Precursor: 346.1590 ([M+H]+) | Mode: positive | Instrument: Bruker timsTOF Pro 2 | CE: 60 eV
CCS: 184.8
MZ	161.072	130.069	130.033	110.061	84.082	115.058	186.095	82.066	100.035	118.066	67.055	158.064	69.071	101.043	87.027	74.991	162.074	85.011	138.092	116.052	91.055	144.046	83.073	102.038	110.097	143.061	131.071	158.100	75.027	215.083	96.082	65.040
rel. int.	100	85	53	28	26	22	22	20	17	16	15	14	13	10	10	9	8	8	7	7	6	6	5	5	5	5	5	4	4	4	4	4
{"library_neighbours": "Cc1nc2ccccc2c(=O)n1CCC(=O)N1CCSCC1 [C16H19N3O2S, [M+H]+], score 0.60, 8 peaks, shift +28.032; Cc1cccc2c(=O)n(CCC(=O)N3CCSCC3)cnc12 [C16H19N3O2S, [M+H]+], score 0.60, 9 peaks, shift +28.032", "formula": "C18H23N3O2S", "diagnostic_ions": "84.082 = tetrahydropyridinium (piperidine type)", "rdbe": "9", "smiles": "CSC1CCN(C(=O)CCn2cnc3c(C)cccc3c2=O)CC1"}
